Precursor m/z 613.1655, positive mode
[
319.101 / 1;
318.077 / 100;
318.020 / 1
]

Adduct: [2M+Na]+
Formula: C14H17NO4S
Instrument: Bruker timsTOF Pro 2
Collision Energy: 20 eV
Ccs: 243.2
